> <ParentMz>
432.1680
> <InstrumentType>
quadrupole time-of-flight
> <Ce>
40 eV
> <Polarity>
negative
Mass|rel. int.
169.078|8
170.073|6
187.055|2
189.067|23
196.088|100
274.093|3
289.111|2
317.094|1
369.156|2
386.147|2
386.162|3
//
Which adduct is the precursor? [M+HCOO]-. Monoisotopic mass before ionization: 387.1695. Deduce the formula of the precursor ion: C23H22N5O4-. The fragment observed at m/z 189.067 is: C10H9N2O2-. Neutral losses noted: CH2O2 (formic acid from the adduct) to 386.162. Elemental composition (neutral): C22H21N5O2. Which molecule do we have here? 3-[4-(2-phenylpyrimidin-4-yl)piperazine-1-carbonyl]benzamide. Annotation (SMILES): NC(=O)c1cccc(C(=O)N2CCN(c3ccnc(-c4ccccc4)n3)CC2)c1.
